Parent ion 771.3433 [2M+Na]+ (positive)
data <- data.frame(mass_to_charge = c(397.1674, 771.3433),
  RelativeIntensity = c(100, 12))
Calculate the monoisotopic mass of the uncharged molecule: 374.1776
Assigned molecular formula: C19H26N4O2S
MS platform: Bruker timsTOF Pro 2
Collision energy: 20 eV
Collision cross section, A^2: 267.7
